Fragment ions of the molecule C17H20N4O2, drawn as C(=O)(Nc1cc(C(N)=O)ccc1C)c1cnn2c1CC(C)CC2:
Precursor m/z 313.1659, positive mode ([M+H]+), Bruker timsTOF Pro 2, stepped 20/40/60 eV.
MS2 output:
313.167 / 9 = C17H21N4O2+, 296.141 / 100 = C17H18N3O2+, 163.088 / 89 = C9H11N2O+, 137.108 / 3 = C8H13N2+, 121.041 / 21 = C6H5N2O+
Collision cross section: 172.5
